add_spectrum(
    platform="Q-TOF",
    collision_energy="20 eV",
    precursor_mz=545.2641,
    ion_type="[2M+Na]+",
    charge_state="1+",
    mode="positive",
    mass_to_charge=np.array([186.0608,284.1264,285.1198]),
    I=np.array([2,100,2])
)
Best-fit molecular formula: C15H19NO3. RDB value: 7.
